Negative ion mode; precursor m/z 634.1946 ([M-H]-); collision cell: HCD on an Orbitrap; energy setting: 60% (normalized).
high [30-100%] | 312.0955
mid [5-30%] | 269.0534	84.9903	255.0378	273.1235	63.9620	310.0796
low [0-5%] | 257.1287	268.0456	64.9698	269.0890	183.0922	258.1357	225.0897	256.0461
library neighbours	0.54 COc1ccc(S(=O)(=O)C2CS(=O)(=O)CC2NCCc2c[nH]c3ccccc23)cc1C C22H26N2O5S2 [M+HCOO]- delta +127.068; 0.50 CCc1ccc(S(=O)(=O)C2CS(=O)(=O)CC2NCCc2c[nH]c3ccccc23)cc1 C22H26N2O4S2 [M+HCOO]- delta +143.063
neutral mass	635.2025
formula	C29H32F3N5O6S
smiles	Cc1cc(N2C(=O)NC(=O)C2(C)C)cc(C)c1CCS(=O)(=O)N1CCC2(CC1)N=C(c1ccc(OC(F)(F)F)cc1)NC2=O
